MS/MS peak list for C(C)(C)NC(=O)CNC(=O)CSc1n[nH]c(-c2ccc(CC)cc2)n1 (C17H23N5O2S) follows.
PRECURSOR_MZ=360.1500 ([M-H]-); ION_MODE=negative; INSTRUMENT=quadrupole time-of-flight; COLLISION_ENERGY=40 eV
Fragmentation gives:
Dominant	204.0611 [C10H10N3S-] 203.0527 216.0602 [C11H10N3S-] 199.0995 286.1691 244.0562 [C12H10N3OS-] 175.0465
Intermediate	218.0764 [C11H12N3S-] 172.0886 [C10H10N3-] 186.0915 153.0670 188.0539
CCS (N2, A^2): 190.2
